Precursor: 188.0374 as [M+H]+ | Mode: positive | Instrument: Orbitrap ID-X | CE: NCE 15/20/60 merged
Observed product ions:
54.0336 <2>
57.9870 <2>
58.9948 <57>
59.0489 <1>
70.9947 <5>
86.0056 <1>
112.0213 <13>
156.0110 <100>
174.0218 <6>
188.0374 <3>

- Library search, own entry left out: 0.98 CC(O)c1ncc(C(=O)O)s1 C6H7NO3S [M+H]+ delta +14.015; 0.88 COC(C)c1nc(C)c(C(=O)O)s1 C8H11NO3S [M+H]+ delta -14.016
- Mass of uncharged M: 187.0303
- Candidate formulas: C5H11F2NS2 (+0.1 ppm), C7H9NO3S (-1.0 ppm), C5H3F2N5O (-2.4 ppm), C8H2FN5 (+3.7 ppm), C4H7F2NO5 (+4.8 ppm)
- Formula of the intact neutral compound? C7H9NO3S
- Annotation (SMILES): COC(C)c1ncc(C(=O)O)s1
